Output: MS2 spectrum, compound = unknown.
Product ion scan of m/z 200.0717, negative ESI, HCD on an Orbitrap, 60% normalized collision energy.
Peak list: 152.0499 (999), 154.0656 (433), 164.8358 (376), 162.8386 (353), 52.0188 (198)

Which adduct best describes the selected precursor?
[M-H]-
Formula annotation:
C12H11NO2
Structure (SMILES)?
N#CC1(C(=O)O)CCc2ccccc2C1
